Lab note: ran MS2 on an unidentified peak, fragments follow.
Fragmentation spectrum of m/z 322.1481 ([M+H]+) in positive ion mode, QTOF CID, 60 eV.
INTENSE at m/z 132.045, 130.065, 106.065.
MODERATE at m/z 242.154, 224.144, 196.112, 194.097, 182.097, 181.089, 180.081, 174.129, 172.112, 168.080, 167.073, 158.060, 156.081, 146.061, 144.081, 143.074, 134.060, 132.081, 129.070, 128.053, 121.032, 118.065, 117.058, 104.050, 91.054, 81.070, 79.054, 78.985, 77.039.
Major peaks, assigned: 132.045 C8H6NO+, 130.065 C9H8N+, 106.065 C7H8N+. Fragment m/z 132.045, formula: C8H6NO+. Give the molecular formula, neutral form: C17H23NO3S. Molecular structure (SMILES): CS(=O)(=O)CCCC(=O)N1CC2(CCCC2)c2ccccc21.
